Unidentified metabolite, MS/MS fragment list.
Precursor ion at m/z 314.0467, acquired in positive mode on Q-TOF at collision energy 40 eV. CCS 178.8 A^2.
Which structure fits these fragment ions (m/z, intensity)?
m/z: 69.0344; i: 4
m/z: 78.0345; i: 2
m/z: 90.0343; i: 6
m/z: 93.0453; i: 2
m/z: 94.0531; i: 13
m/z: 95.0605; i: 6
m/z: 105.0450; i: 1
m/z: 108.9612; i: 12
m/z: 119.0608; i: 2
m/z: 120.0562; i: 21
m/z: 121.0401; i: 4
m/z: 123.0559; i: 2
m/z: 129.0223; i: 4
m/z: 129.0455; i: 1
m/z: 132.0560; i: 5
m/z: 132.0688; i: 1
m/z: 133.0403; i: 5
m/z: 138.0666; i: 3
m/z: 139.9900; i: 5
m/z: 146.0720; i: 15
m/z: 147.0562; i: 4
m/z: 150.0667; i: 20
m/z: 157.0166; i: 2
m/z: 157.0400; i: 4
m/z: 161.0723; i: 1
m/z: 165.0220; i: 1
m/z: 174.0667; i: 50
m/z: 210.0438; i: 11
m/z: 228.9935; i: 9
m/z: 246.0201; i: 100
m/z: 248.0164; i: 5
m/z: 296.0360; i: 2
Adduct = [M+H]+
Formula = C13H13Cl2N3O2
Smiles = O=C(NCC=C(Cl)Cl)c1ccnc(NC(=O)C2CC2)c1
